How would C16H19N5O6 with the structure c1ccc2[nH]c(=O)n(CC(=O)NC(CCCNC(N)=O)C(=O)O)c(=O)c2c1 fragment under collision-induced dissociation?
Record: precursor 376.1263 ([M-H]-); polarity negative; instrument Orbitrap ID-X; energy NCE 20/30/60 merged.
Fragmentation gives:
41.9979:11 CNO-; 131.0815:100 C5H11N2O2-; 157.0395:66; 161.0344:4; 174.0871:40 C6H12N3O3-; 175.0500:3; 200.0451:15 C10H6N3O2-; 201.0291:96; 271.1180:3 C14H15N4O2-; 297.0974:4 C15H13N4O3-; 333.1184:15 C15H17N4O5-; 341.0874:2 C16H13N4O5-; 359.0975:23 C16H15N4O6-; 376.1238:14 C16H18N5O6-
